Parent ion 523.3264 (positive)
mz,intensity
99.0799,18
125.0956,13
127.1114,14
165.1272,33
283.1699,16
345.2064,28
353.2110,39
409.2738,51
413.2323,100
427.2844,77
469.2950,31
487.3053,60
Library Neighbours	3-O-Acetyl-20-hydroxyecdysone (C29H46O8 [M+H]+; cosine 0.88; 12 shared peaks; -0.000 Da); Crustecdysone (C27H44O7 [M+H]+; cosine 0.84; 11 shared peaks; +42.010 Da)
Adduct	[M+H]+
Candidate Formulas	C29H46O8 (-0.3 ppm), C19H44F2N6O8 (+0.5 ppm), C24H43N8O3P (-0.9 ppm), C31H48F2S2 (+4.9 ppm); 70 CHNOPSFCl formulas within 5 ppm
Formula	C29H46O8
Fragments	487.3053 C29H43O6+, 469.2950 C29H41O5+, 427.2844 C27H39O4+, 413.2323 C25H33O5+, 409.2738 C27H37O3+, 353.2110 C23H29O3+, 345.2064 C21H29O4+, 165.1272 C11H17O+
Groups	ester, ketone, alcohol, steroid-type tetracycle
Smiles	CC(=O)OC1CC2(C)C(CC1O)C(=O)C=C1C2CCC2(C)C(C(C)(O)C(O)CCC(C)(C)O)CCC12O
Name	2-O-Acetyl-20-hydroxyecdysone
Main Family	Asteraceae
Instrument	Orbitrap ID-X
Collision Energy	20% (normalized)
